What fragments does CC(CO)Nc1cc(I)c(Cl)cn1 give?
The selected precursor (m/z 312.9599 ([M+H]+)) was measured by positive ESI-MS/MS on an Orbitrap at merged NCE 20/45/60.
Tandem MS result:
Tall (over 30%) | 312.960 [C8H11ClIN2O+], 254.918 [C5H5ClIN2+], 128.014
Medium (5 to 30%) | 294.950 [C8H9ClIN2+], 168.045 [C8H9ClN2+], 101.003, 59.049 [C3H7O+]
Short (up to 5%) | 253.911, 167.037 [C8H8ClN2+], 153.021 [C7H6ClN2+], 133.076 [C8H9N2+], 127.006 [C5H4ClN2+], 93.045 [C5H5N2+], 41.039 [C3H5+]
